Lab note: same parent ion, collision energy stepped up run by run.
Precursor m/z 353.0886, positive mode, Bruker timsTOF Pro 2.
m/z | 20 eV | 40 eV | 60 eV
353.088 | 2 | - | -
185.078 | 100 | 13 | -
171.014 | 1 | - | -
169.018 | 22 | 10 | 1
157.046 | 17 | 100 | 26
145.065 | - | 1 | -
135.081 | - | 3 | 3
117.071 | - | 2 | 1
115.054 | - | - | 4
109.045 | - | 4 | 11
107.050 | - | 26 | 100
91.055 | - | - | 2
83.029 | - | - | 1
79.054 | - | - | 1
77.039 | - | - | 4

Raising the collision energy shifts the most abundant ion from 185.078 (C10H11F2O+) to 107.050 (C7H7O+).
1. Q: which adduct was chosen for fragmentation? [M+H]+
2. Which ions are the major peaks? 185.078 C10H11F2O+; 169.018 C5H5N4OS+; 157.046 C8H7F2O+; 109.045 C7H6F+; 107.050 C7H7O+
3. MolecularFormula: C15H14F2N4O2S
4. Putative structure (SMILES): C(CC)(Nc1nnc(-c2ccon2)s1)c1ccc(OC(F)F)cc1
